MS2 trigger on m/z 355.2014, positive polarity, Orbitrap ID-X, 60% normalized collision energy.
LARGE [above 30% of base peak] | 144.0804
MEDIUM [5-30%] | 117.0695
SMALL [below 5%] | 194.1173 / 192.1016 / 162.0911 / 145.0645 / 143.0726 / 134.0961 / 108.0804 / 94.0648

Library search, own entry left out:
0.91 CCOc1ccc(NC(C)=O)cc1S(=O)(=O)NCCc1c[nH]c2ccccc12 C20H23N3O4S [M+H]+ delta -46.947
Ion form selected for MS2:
[M+H]+
Calculate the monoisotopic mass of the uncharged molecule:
354.1943
Possible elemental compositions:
C21H26N2O3 (-0.6 ppm), C14H32ClN4O2P (-2.9 ppm), C18H27FN2O4 (-3.8 ppm); 19 CHNOPSFCl formulas within 5 ppm
Which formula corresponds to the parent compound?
C21H26N2O3
Label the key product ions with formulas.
144.0804 C10H10N+; 143.0726 C10H9N+; 134.0961 C9H12N+; 117.0695 C9H9+; 94.0648 C6H8N+
Which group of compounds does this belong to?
Yohimbine alkaloids
Structure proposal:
COC(=O)C1C(O)CCC2CN3CCc4c([nH]c5ccccc45)C3CC21
Organisms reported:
Catharanthus roseus, Rauvolfia serpentina, Uncaria callophylla and 35 more
